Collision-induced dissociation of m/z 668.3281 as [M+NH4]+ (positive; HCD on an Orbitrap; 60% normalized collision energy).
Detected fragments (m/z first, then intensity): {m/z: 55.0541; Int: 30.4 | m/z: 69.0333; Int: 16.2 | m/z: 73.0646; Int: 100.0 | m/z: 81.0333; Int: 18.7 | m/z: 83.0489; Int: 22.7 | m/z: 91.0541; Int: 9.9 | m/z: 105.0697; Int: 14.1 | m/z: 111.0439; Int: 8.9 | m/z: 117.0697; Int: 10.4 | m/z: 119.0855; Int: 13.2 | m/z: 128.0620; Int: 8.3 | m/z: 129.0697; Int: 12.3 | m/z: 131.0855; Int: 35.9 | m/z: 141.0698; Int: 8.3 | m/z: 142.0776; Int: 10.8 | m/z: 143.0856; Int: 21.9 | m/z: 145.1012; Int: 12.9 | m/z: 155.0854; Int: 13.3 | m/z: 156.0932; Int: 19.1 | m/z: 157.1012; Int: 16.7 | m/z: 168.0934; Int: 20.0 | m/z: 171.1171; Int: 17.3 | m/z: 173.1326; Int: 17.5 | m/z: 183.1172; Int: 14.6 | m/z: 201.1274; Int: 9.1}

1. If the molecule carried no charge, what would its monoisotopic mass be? 650.2938
2. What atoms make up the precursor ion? C33H50NO13+
3. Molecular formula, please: C33H46O13
4. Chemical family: Carboxylic acids and derivatives / Pentacarboxylic acids and derivatives
5. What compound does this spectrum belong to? Clerodendrin b acetate
6. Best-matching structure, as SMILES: CCC(C)(OC(C)=O)C(=O)OC1C(OC(C)=O)CC2C(C)(C3CC4C=COC4O3)C(C)CC(OC(C)=O)C2(COC(C)=O)C12CO2
7. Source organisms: Volkameria inermis
